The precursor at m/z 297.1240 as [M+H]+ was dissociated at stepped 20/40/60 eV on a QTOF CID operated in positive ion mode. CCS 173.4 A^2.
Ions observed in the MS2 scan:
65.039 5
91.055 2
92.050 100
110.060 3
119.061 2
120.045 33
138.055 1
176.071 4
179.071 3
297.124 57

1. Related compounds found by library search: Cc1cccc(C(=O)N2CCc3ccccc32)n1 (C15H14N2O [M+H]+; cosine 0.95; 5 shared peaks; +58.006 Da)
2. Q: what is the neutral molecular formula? C17H16N2O3
3. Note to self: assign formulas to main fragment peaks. 176.071 C10H10NO2+, 120.045 C7H6NO+, 92.050 C6H6N+
4. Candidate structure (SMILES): COC(=O)c1ccc2c(c1)CN(C(=O)c1ccc(C)cn1)C2
5. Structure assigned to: methyl 2-(5-methylpyridine-2-carbonyl)-2,3-dihydro-1H-isoindole-5-carboxylate
